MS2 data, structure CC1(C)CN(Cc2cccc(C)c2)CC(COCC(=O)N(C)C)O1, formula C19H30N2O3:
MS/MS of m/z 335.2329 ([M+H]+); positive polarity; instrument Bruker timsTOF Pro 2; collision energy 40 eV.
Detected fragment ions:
105.0707=1000 C8H9+|126.0921=86 C7H12NO+|146.0819=73 C6H12NO3+|104.0706=66 C4H10NO2+|77.0401=41 C6H5+|84.0819=40 C5H10N+|103.0556=38 C8H7+|79.0554=38 C6H7+|86.0612=37 C4H8NO+|109.0895=23 C7H11N+|159.1171=20 C12H15+
CCS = 183.5
